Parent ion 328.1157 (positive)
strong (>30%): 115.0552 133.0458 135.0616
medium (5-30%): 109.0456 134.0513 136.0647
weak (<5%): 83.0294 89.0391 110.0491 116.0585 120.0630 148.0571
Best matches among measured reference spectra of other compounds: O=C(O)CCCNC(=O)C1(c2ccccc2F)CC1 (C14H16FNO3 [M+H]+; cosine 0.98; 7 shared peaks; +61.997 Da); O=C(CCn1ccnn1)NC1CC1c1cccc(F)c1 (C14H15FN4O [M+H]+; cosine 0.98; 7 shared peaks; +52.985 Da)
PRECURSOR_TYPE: [M+H]+
Neutral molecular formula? C16H16F3NO3
Molecular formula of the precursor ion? C16H17F3NO3+
Major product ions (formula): 135.0616 C6H9F2O+, 133.0458 C6H7F2O+, 115.0552 C6H8FO+
Report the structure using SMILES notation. O=C(O)C1CN(C(=O)C2CCc3cc(F)ccc32)CC1C(F)F
Record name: rac-(3R,4R)-4-(difluoromethyl)-1-(5-fluoro-2,3-dihydro-1H-indene-1-carbonyl)pyrrolidine-3-carboxylic acid
Which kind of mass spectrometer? Bruker timsTOF Pro 2
Collision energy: 60 eV
CCS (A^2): 169.3
